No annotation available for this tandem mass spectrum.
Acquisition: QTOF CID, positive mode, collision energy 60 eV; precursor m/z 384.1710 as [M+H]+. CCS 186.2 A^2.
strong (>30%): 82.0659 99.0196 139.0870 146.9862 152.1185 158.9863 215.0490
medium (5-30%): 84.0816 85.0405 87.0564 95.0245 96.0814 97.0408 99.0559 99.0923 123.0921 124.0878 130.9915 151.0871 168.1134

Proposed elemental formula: C16H25N5O4S
Structure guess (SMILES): CC1(C)COc2c(S(=O)(=O)N3CCCC(N4CCNC4=O)C3)cnn2C1
Substance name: 1-[1-({6,6-dimethyl-5H,6H,7H-pyrazolo[3,2-b][1,3]oxazin-3-yl}sulfonyl)piperidin-3-yl]imidazolidin-2-one
